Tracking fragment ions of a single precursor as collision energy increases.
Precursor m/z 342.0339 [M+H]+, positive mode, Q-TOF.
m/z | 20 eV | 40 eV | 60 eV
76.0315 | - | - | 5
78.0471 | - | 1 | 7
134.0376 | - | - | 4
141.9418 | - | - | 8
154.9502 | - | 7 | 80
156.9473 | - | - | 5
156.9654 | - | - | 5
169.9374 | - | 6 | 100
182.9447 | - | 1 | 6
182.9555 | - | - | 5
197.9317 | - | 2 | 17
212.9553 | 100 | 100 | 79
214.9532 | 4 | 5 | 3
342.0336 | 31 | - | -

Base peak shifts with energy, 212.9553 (C8H6BrO2+) first, then 169.9374 (C6H3BrO+) at the top of the ramp.
{"fragments": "212.9553 C8H6BrO2+; 197.9317 C7H3BrO2+; 169.9374 C6H3BrO+; 154.9502 C6H4Br+", "formula": "C14H16BrNO4", "smiles": "COc1cc(Br)ccc1C(=O)N1CCC(C(=O)O)CC1"}
